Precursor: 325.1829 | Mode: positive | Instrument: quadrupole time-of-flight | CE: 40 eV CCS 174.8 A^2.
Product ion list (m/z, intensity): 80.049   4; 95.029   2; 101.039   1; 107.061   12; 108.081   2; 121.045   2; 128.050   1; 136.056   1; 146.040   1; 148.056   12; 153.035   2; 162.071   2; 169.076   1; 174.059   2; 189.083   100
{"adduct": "[M+H]+", "fragments": "189.083 C11H10FN2+, 107.061 C6H7N2+, 80.049 C5H6N+", "formula": "C19H21FN4", "rdbe": "11", "smiles": "CCC(NCc1cn(-c2cccc(F)c2)nc1C)c1ccncc1"}
